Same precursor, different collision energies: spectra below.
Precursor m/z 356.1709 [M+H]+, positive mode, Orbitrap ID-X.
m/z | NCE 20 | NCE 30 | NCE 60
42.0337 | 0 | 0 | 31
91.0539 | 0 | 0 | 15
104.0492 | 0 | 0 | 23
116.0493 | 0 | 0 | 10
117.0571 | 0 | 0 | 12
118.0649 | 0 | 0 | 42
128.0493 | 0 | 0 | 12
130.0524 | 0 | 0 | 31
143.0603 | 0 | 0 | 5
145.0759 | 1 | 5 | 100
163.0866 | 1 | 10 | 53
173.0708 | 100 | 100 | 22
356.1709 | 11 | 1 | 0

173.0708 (C10H9N2O+) dominates at low energy and 145.0759 (C9H9N2+) at high energy.
Anyone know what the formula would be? C18H21N5O3
Canonical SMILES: CN1C(=O)NC2(CCN(C(=O)c3cc(C#N)cc(N(C)C)c3)CC2)C1=O
